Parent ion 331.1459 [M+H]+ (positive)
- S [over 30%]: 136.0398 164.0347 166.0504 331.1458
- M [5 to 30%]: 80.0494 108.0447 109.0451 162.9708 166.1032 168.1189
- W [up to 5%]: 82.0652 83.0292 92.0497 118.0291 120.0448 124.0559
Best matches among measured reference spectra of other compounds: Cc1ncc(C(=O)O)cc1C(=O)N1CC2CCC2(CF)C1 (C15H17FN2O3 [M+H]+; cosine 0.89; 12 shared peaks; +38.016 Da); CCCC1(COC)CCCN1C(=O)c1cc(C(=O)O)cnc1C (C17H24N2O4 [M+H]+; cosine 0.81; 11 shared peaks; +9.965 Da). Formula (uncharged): C18H19FN2O3. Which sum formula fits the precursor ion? C18H20FN2O3+. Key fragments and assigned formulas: 166.0504 C8H8NO3+, 164.0347 C8H6NO3+, 136.0398 C7H6NO2+, 109.0451 C7H6F+, 108.0447 C6H6NO+. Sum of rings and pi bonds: 10. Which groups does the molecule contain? carboxylic acid; amide; benzene ring; pyridine; aryl fluoride. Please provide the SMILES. CCCN(Cc1ccccc1F)C(=O)c1cc(C(=O)O)cnc1C. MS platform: Bruker timsTOF Pro 2. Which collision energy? stepped 20/40/60 eV. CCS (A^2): 176.9.
